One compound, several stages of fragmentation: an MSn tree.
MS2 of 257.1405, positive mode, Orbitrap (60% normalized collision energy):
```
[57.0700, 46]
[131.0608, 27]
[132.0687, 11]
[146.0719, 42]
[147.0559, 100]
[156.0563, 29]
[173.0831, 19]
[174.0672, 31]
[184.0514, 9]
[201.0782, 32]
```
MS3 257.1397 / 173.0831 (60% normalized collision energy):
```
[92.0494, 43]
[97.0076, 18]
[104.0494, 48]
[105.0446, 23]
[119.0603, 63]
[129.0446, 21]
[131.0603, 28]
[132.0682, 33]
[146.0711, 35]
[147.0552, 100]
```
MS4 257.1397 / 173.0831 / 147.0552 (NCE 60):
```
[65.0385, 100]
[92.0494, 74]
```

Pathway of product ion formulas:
C14H17N4O+, minus C5H8O gives C9H9N4+
Q: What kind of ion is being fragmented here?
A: [M+H]+
Q: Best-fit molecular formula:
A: C14H16N4O
Q: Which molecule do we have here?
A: 4-(1-tert-butyl-1H-pyrazol-4-yl)-2,3-dihydro-1H-1,3-benzodiazol-2-one
Q: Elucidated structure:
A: CC(C)(C)n1cc(-c2cccc3[nH]c(=O)[nH]c23)cn1
